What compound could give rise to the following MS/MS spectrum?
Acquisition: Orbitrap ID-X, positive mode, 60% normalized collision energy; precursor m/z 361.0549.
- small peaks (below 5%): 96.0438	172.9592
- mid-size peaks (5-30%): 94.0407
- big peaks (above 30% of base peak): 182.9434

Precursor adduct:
[M+H]+
Neutral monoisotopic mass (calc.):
360.0473
Suggest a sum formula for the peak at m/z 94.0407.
C6H6O+
The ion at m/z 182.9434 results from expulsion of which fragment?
C10H14N2O
Which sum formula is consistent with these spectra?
C17H17BrN2O2
Degrees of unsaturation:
10
Functional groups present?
amide; benzene ring; pyridine; pyrrolidine; aryl bromide
Structure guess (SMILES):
O=C(c1ccccc1Br)N1CCC(COc2ccccn2)C1
